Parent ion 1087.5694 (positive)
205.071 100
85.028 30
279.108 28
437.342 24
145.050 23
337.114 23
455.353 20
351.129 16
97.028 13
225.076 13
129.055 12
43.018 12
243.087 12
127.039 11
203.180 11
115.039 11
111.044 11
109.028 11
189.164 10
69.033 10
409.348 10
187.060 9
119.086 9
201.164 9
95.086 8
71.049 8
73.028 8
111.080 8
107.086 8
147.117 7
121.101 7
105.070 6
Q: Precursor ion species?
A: [M+H]+
Q: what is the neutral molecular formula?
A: C54H86O22
Q: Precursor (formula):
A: C54H87O22+
Q: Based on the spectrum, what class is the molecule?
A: Lipids and lipid-like molecules > Prenol lipids > Terpene glycosides
Q: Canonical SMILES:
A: CC(=O)OC1C(O)COC(OC2C(C)OC(OC3C(OC4C(OC5CCC6(C)C(CCC7(C)C6CC=C6C8CC(C)(C)CCC8(C(=O)O)CCC67C)C5(C)CO)OC(CO)C(O)C4O)OCC(O)C3O)C(O)C2O)C1O
Q: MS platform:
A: Orbitrap ID-X, MSn scans merged into one pseudo-MS2
Q: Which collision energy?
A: merged NCE 15/20/40/60
